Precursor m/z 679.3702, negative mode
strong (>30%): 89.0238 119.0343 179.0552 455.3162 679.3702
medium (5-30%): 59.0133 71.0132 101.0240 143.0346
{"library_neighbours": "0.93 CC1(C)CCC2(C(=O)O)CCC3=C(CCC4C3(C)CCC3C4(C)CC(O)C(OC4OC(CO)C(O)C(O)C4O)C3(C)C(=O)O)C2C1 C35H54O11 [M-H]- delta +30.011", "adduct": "[M-H]-", "formula": "C36H56O12", "diagnostic_ions": "59.0133 = acetate or sugar cross-ring ion", "rdbe": "9", "class": "Lipids and lipid-like molecules / Prenol lipids", "np_class": "Terpenoids / Triterpenoids / Oleanane triterpenoids", "smiles": "CC1(C)CCC2(C(=O)O)CCC3(CO)C(=CCC4C5(C)CC(O)C(OC6OC(CO)C(O)C(O)C6O)C(C)(C(=O)O)C5CCC43C)C2C1", "name": "Tenuifolin", "instrument": "Orbitrap ID-X", "collision_energy": "NCE 20"}
